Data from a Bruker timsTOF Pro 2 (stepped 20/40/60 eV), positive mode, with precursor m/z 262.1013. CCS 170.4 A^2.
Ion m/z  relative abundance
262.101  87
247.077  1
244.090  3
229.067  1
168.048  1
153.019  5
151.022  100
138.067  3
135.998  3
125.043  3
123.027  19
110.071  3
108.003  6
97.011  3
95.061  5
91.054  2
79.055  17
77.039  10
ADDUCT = [M+H]+
FORMULA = C13H15N3OS
SMILES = CSc1ccc(C(=O)Nc2c(C)n[nH]c2C)cc1
